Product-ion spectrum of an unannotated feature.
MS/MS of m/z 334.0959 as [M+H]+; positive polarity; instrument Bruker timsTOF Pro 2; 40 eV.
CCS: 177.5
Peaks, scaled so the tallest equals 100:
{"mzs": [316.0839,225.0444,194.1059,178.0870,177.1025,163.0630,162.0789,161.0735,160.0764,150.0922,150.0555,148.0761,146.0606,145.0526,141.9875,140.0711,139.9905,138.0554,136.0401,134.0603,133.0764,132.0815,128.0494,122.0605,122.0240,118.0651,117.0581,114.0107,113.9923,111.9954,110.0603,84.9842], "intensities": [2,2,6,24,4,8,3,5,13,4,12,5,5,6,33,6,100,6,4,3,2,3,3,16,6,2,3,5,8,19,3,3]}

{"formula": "C16H16ClN3O3", "rdbe": "10", "smiles": "COc1ccc(C2OCCC2NC(=O)c2ccncc2Cl)cn1"}
